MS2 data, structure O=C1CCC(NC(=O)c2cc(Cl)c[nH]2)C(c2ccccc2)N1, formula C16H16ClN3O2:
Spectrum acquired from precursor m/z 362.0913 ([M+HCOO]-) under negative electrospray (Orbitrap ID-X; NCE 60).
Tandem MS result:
# m/z, Intensity, Ion
143.0012, 100, C5H4ClN2O-
99.9955, 86, C4H3ClN-
41.9981, 69, CNO-
124.9907, 7, C5H2ClN2-
82.0293, 3, C4H4NO-
183.0324, 2, C8H8ClN2O-
